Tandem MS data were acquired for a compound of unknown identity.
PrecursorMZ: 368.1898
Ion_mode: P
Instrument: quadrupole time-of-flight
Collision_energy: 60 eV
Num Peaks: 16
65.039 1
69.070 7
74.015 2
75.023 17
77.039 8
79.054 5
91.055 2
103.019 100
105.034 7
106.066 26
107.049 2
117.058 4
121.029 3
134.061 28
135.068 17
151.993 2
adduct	[M+H]+
formula	C19H29NO4S
groups	amide; methoxy; benzene ring
smiles	COCCS(=O)(=O)c1ccc(C(=O)N(C)C2CCC(C)(C)CC2)cc1
